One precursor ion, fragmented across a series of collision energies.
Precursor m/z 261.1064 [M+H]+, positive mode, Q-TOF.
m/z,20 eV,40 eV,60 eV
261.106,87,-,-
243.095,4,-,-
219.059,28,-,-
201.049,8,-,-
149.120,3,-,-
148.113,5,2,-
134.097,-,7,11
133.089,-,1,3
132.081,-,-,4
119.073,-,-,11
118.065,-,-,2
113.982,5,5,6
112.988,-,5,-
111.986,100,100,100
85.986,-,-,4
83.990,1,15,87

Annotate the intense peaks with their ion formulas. 219.059 C11H11N2OS+; 134.097 C9H12N+; 111.986 C4H2NOS+; 83.990 C3H2NS+
Candidate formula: C14H16N2OS
Structure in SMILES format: CC(C)c1ccc(N(C)C(=O)c2cscn2)cc1
